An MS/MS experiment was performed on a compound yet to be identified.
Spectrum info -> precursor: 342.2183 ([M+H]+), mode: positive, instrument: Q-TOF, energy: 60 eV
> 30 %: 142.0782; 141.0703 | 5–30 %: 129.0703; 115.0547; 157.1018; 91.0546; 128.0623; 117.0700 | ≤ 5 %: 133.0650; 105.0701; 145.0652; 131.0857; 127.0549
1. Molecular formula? C20H27N3O2
2. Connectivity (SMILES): CCC(C)(C)c1ccccc1C(=O)NC1CCOC1c1cnn(C)c1
